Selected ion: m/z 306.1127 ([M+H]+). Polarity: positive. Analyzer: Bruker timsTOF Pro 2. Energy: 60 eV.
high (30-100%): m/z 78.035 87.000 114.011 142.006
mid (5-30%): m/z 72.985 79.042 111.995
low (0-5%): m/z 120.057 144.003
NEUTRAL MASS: 305.1043
PRECURSOR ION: C14H17ClN5O+
FRAGMENTS: 142.006 C6H5ClNO+, 114.011 C5H5ClN+, 111.995 C5H3ClN+, 79.042 C5H5N+, 78.035 C5H4N+
FORMULA: C14H16ClN5O
RDBE: 9
GROUPS: amide; aniline nitrogen; piperazine; aryl chloride
SMILES: Cn1cc(Cl)cc1C(=O)N1CCN(c2cccnn2)CC1
NAME: 3-[4-(4-chloro-1-methyl-1H-pyrrole-2-carbonyl)piperazin-1-yl]pyridazine
